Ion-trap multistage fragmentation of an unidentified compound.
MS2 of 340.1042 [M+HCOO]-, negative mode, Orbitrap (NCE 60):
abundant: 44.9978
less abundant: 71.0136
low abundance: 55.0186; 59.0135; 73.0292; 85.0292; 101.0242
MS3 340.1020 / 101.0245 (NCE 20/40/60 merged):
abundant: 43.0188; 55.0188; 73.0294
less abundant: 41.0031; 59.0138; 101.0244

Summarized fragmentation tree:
C15H18NO8-, minus C11H13NO5 gives C4H5O3-
Q: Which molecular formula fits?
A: C14H17NO6
Q: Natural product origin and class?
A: Amino acids and Peptides > Amino acid glycosides
Q: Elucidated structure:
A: N#CC(OC1OC(CO)C(O)C(O)C1O)c1ccccc1
Q: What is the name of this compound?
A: Prulaurasin
Q: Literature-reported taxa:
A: Passiflora edulis, Sambucus nigra, among others
